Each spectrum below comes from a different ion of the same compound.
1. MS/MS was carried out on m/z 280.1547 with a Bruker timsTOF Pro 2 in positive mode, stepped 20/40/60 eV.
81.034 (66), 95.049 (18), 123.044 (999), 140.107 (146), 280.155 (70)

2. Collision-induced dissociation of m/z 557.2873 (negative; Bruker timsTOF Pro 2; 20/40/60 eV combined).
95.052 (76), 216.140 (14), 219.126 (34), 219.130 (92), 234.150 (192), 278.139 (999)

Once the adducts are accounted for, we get 279.1474 from 280.1547 as [M+H]+, 279.1473 from 557.2873 as [2M-H]-.
1. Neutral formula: C15H21NO4
2. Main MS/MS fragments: from the [M+H]+ precursor, 140.107 C8H14NO+, 123.044 C7H7O2+, 81.034 C5H5O+
3. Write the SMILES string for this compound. Cc1cc(C(=O)N2CCCCC2CCC(=O)O)c(C)o1
4. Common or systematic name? 3-[1-(2,5-dimethylfuran-3-carbonyl)piperidin-2-yl]propanoic acid
